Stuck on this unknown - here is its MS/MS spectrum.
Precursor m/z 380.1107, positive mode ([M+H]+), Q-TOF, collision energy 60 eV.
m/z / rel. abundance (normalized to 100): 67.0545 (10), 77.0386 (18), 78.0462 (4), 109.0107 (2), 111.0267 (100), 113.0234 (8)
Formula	C17H21N3O3S2
Smiles	CC(c1cccs1)N(C)CC(=O)N1CCc2cc(S(N)(=O)=O)ccc21
